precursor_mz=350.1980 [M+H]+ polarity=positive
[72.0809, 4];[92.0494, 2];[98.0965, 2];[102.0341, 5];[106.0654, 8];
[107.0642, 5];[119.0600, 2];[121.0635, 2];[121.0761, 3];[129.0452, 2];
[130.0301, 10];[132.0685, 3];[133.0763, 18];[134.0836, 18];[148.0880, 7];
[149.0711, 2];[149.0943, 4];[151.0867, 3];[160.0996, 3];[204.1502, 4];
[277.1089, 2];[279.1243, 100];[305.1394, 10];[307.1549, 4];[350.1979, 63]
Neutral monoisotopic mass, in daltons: 349.1903
Assigned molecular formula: C20H23N5O
Molecular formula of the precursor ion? C20H24N5O+
Formula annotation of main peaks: 279.1243 C16H15N4O+; 134.0836 C8H10N2+; 133.0763 C8H9N2+
Functional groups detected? amide, tertiary amine, nitrile, benzene ring, pyridine, piperazine
Candidate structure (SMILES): CCN1CCN(c2ccc(CNC(=O)c3ccc(C#N)cc3)cn2)CC1
Common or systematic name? 4-cyano-N-{[6-(4-ethylpiperazin-1-yl)pyridin-3-yl]methyl}benzamide
Instrument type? Bruker timsTOF Pro 2
Energy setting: stepped 20/40/60 eV
CCS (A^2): 196.4
